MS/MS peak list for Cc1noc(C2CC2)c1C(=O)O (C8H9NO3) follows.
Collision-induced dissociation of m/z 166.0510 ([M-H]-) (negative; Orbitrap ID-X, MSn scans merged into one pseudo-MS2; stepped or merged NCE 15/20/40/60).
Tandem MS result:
TALL: m/z 108.0454, 122.0609, 166.0507
MEDIUM: m/z 40.0190, 41.0030, 64.0191, 65.9982, 81.0344, 93.0344, 94.0660, 107.0375, 121.0530
SHORT: m/z 41.9983, 52.0189, 67.0062, 94.0297
